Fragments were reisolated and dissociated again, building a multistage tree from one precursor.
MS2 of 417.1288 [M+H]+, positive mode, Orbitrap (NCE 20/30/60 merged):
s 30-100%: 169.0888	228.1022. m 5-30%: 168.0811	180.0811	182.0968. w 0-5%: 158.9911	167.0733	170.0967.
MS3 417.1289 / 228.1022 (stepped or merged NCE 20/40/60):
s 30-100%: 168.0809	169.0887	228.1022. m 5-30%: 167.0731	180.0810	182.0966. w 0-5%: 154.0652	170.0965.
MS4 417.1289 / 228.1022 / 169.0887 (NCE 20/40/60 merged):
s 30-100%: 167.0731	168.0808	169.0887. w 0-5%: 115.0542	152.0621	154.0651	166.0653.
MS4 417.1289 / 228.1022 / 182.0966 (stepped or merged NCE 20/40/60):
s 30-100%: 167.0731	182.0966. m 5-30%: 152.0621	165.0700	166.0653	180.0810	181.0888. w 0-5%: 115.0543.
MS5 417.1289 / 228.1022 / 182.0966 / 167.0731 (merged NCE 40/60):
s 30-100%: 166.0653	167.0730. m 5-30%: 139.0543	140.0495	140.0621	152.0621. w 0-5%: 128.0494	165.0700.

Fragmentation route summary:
C21H22FN2O4S+, minus C7H8FNO2S gives C14H14NO2+, minus C2H3O2 gives C12H11N+
C21H22FN2O4S+, minus C7H8FNO2S gives C14H14NO2+, minus CH2O2 gives C13H12N+, minus CH3 gives C12H9N+
What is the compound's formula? C21H21FN2O4S
Q: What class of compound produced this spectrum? Carbazoles
Please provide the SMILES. CN(C1CCc2c(c3ccccc3n2CC(=O)O)C1)S(=O)(=O)c1ccc(F)cc1
